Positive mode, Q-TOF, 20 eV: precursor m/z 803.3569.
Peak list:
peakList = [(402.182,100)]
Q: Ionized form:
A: [2M+H]+
Q: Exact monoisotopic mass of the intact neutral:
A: 401.1739
Q: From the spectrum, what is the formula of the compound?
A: C24H23N3O3
Q: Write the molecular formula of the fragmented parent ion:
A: C48H47N6O6+
Q: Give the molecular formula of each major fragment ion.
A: 402.182 C24H24N3O3+
